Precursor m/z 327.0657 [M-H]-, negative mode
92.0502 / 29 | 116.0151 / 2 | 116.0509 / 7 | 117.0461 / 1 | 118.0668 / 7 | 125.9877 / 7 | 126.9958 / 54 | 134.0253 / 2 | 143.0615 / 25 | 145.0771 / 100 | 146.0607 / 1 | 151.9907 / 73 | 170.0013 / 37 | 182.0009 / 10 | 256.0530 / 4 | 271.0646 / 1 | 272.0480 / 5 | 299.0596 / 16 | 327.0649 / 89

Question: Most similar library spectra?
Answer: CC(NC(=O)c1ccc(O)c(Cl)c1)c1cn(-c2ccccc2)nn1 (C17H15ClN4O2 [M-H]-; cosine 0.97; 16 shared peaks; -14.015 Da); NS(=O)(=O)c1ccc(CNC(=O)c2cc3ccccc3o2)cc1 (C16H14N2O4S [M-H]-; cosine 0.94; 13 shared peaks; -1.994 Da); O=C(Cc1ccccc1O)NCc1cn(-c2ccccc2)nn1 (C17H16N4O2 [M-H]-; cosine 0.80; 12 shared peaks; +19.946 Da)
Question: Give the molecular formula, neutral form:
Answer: C16H13ClN4O2
Question: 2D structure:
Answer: O=C(NCc1cn(-c2ccccc2)nn1)c1ccc(O)c(Cl)c1
Question: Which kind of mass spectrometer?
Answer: Bruker timsTOF Pro 2
Question: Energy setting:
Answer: 20/40/60 eV combined
Question: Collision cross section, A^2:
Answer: 184.3
